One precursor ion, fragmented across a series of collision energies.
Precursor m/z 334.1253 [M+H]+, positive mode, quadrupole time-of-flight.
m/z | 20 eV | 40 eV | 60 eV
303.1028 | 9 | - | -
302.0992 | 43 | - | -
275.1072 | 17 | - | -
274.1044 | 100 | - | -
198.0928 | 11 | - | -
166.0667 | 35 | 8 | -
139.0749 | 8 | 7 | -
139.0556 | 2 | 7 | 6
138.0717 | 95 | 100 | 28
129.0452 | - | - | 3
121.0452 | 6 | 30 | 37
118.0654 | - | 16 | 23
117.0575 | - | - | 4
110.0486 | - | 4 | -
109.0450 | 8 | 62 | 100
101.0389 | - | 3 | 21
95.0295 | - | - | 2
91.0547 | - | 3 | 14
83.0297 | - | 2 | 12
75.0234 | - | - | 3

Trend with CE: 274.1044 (C16H14F2NO+) dominant early, 109.0450 (C7H6F+) dominant late.
FORMULA: C18H17F2NO3
SMILES: COC(=O)C(CNC(=O)Cc1cccc(F)c1)c1ccc(F)cc1
